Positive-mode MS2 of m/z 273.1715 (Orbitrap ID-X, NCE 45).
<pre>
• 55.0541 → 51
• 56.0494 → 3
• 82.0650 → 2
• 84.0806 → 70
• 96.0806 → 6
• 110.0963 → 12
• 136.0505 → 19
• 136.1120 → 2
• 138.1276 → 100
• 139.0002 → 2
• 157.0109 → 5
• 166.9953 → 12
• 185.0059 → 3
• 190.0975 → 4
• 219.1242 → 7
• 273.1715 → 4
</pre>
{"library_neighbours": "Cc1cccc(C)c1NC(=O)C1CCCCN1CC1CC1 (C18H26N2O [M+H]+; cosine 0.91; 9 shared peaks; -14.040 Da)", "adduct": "[M+H]+", "neutral_mass": "272.1637", "candidate_formulas": "C15H20N4O (+1.9 ppm), C12H21FN4O2 (-2.3 ppm), C13H25N2O2P (-4.2 ppm); 6 CHNOPSFCl formulas within 5 ppm", "formula": "C15H20N4O", "precursor_ion": "C15H21N4O+", "fragments": "219.1242 C11H15N4O+, 190.0975 C10H12N3O+, 138.1276 C9H16N+, 136.0505 C6H6N3O+, 110.0963 C7H12N+, 96.0806 C6H10N+, 84.0806 C5H10N+, 55.0541 C4H7+", "smiles": "O=c1[nH]c2cccnc2n1C1CCCN(CC2CC2)C1"}
